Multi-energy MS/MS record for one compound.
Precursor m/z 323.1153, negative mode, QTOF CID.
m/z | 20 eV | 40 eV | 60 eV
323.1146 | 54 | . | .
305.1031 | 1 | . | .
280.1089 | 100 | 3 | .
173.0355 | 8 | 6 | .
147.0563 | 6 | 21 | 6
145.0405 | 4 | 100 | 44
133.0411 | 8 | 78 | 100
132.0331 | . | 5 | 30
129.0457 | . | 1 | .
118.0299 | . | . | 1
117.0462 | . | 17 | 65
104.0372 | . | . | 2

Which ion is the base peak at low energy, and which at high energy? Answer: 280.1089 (C16H14N3O2-) and 133.0411 (C7H5N2O-), respectively.
1. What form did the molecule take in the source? [M-H]-
2. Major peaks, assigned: 280.1089 C16H14N3O2-, 147.0563 C8H7N2O-, 145.0405 C8H5N2O-, 133.0411 C7H5N2O-, 132.0331 C7H4N2O-, 117.0462 C7H5N2-
3. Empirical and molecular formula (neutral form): C17H16N4O3
4. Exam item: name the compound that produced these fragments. 2-[2-(2-oxo-2,3-dihydro-1H-1,3-benzodiazol-1-yl)acetamido]-2-phenylacetamide
5. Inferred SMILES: NC(=O)C(NC(=O)Cn1c(=O)[nH]c2ccccc21)c1ccccc1
